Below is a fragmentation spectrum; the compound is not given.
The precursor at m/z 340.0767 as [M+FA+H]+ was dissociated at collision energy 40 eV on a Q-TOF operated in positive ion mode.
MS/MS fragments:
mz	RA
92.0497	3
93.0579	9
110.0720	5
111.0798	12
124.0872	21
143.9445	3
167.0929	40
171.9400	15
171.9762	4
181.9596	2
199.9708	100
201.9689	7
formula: C12H14ClF2NO3
smiles: CN(CC(CO)CO)C(=O)c1cc(F)c(Cl)cc1F
